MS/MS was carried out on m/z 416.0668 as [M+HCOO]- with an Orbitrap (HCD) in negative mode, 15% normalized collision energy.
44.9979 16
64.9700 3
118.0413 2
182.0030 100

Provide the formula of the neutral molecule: C16H13N5O4S
Fragment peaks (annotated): 182.0030 C6H4N3O2S-; 64.9700 HO2S-
Unsaturation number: 13
Library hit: N-(CYANOMETHYL)-N-(2,3-DIHYDRO-1,4-BENZODIOXIN-6-YL)-[1,2,4]TRIAZOLO[4,3-A]PYRIDINE-6-SULFONAMIDE
Structure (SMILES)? N#CCN(c1ccc2c(c1)OCCO2)S(=O)(=O)c1ccc2nncn2c1
